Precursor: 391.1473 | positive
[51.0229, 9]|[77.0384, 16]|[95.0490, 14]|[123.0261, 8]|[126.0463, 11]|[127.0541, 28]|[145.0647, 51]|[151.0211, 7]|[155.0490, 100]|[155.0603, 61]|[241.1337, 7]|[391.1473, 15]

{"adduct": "[M+H]+", "formula": "C23H22N2O2S", "fragments": "155.0490 C11H7O+; 127.0541 C10H7+; 77.0384 C6H5+", "diagnostic_ions": "77.0384 = phenyl", "rdbe": "14", "groups": "amide; benzene ring; piperazine; thiophene", "smiles": "O=C(c1cccc2ccccc12)N1CCN(C(=O)C2CC2c2cccs2)CC1", "instrument": "Orbitrap ID-X, MSn scans merged into one pseudo-MS2", "collision_energy": "NCE 15/20/40/60 merged"}
